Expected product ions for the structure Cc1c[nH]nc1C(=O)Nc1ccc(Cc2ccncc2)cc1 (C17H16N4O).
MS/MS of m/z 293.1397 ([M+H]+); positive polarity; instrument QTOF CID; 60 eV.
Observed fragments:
- INTENSE (over 30%): 93.058 [C6H7N+], 109.040 [C5H5N2O+], 167.073 [C12H9N+], 168.082 [C12H10N+], 169.089 [C12H11N+], 183.092 [C12H11N2+], 184.100 [C12H12N2+], 185.107 [C12H13N2+], 211.087 [C13H11N2O+]
- MODERATE (5 to 30%): 79.042 [C5H5N+], 80.050 [C5H6N+], 92.050 [C6H6N+], 106.066 [C7H8N+], 118.066 [C8H8N+], 141.071, 143.073, 156.081, 166.066 [C12H8N+], 182.084 [C12H10N2+], 210.079 [C13H10N2O+]
CCS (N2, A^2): 183.1
